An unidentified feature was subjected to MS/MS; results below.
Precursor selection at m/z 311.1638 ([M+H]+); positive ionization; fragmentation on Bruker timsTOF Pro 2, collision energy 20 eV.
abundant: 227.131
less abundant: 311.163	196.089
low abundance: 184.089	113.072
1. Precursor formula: C13H20FN6O2+
2. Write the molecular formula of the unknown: C13H19FN6O2
3. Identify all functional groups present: tertiary amine, pyrrolidine
4. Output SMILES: Cc1noc(CN(C)CC2CC(F)CN2c2nnc(C)o2)n1
